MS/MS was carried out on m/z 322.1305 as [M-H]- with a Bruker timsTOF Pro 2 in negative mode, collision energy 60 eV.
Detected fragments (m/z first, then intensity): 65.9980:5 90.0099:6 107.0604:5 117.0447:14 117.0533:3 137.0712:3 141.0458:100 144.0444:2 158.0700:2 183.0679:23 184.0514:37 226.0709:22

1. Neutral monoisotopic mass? 323.1382
2. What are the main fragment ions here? 183.0679 C10H7N4-
3. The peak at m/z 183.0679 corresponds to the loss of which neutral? C7H9NO2
4. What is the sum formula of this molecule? C17H17N5O2
5. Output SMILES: O=c1[nH]c(NC2C=CC(CO)C2)nc2c1cnn2-c1ccccc1
